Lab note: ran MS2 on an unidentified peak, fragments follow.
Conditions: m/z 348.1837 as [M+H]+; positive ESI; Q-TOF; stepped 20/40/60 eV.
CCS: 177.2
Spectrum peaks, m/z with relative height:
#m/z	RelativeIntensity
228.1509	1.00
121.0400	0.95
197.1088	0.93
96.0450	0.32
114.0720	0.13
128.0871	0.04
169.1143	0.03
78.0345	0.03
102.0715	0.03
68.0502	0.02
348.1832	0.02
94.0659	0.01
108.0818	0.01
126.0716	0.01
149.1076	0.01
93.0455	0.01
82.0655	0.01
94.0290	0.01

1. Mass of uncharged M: 347.1758
2. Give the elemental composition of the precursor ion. C17H23FN5O2+
3. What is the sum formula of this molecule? C17H22FN5O2
4. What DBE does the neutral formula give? 9
5. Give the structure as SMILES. Cc1cc(CN2CC(F)CC2CN(C)C(=O)Nc2cccnc2)on1
